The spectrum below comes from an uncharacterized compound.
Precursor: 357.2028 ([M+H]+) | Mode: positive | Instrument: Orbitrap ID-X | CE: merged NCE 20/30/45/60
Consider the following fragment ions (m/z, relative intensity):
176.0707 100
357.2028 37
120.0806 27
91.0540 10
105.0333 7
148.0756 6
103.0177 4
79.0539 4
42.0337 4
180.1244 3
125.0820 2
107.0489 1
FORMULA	C18H24N6O2
SMILES	CN(C)C(=O)c1ccc(C(=O)N2CCC(c3nc(N)n(C)n3)CC2)cc1
